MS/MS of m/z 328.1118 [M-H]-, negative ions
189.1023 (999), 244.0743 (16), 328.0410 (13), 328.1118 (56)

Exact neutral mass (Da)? 329.1198
Candidate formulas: C12H20ClN7S (+0.4 ppm), C12H19F4N3OS (+1.8 ppm), C17H19N3O2S (-2.2 ppm), C11H18F3N3O5 (-2.4 ppm); 26 CHNOPSFCl formulas within 5 ppm
Suggest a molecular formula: C17H19N3O2S
Elucidated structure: CC(=O)N1CCc2ccc(NC(=O)NCc3cccs3)cc2C1
Which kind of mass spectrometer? Orbitrap ID-X
CE: NCE 20%
